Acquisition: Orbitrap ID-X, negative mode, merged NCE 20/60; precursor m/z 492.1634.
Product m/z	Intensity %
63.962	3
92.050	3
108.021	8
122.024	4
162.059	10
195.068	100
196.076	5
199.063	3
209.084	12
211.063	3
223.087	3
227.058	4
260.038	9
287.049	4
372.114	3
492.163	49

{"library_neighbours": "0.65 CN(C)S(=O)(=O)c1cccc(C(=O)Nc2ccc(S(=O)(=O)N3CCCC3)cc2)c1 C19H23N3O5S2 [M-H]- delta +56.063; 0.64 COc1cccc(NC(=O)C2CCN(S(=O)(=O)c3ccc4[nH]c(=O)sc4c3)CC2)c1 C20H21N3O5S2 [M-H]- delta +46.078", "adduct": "[M-H]-", "candidate_formulas": "C15H24F5N7O6 (-0.3 ppm), C23H31N3O5S2 (+0.3 ppm), C28H25F2NO5 (+1.2 ppm); 148 CHNOPSFCl formulas within 5 ppm", "formula": "C23H31N3O5S2", "precursor_ion": "C23H30N3O5S2-", "smiles": "CCN(CC)S(=O)(=O)c1ccc(NC(=O)c2cccc(S(=O)(=O)N3CCC(C)CC3)c2)cc1"}
